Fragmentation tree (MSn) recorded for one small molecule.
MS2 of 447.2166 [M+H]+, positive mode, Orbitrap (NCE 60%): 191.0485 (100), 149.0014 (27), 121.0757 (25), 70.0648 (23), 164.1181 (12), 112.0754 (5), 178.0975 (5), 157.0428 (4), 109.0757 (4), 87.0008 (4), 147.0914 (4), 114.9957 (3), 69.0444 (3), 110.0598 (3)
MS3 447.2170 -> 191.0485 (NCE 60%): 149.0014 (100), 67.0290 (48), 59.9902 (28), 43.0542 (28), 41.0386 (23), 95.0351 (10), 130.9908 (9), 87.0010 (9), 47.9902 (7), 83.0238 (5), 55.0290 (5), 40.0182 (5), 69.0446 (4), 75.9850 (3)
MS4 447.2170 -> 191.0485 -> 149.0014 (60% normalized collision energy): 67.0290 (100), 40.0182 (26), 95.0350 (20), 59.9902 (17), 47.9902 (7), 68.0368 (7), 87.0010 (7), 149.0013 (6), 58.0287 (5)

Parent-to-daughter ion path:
C21H31N6O3S+ -(C15H20N4)-> C6H11N2O3S+ -(C3H6)-> C3H5N2O3S+
What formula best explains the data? C21H30N6O3S. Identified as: 1-(1-{[1-(PROPAN-2-YL)-1H-IMIDAZOL-4-YL]SULFONYL}PIPERIDINE-3-CARBONYL)-4-(PYRIDIN-2-YL)PIPERAZINE. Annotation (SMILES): n1cn(C(C)C)cc1S(=O)(=O)N1CCCC(C(=O)N2CCN(c3ccccn3)CC2)C1.
